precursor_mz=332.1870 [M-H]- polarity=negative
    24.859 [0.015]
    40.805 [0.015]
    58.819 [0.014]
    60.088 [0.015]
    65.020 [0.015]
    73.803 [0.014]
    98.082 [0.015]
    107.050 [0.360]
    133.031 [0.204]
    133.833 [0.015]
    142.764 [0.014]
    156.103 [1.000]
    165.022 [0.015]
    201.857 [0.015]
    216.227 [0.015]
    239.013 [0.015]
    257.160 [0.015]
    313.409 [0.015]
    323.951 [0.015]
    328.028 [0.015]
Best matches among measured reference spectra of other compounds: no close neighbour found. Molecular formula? C19H27NO4. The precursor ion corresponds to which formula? C19H26NO4-. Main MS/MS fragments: 156.103 C8H14NO2-, 133.031 C8H5O2-, 107.050 C7H7O-. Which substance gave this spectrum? 3-(1-{2-[2-(propan-2-yloxy)phenyl]acetyl}piperidin-3-yl)propanoic acid. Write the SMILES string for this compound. CC(C)Oc1ccccc1CC(=O)N1CCCC(CCC(=O)O)C1. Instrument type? Bruker timsTOF Pro 2. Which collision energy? 40 eV. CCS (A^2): 188.4.
